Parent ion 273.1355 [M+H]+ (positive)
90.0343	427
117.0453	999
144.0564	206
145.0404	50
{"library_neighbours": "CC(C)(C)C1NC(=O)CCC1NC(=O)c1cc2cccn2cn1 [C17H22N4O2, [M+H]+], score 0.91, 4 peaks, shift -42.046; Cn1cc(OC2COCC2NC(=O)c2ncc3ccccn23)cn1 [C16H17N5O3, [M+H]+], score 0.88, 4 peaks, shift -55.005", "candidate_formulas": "C11H17FN4O3 (-0.9 ppm), C14H16N4O2 (+3.3 ppm), C13H21ClN2O2 (-3.4 ppm), C9H16F4N4O (+8.1 ppm); 19 CHNOPSFCl formulas within 10 ppm", "formula": "C14H16N4O2", "fragments": "145.0404 C8H5N2O+, 144.0564 C8H6N3+, 117.0453 C7H5N2+", "smiles": "CC(=O)N1CC(C)(NC(=O)c2cc3cccn3cn2)C1", "name": "N-(1-acetyl-3-methylazetidin-3-yl)pyrrolo[1,2-c]pyrimidine-3-carboxamide", "instrument": "Bruker timsTOF Pro 2", "collision_energy": "60 eV", "ccs": "161.2"}
